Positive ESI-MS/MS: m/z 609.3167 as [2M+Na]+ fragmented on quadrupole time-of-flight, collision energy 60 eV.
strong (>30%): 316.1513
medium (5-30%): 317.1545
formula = C16H23NO4
fragments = 316.1513 C16H23NNaO4+
